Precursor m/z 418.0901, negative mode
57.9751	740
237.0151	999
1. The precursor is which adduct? [M-H]-
2. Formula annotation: C19H21N3O4S2
3. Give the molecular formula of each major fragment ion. 237.0151 C10H9N2OS2-; 57.9751 CNS-
4. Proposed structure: COc1cccc(OC)c1C(=O)NC(=S)Nc1sc2c(c1C(N)=O)CCCC2
5. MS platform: Orbitrap ID-X
6. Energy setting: NCE 20/30/60 merged
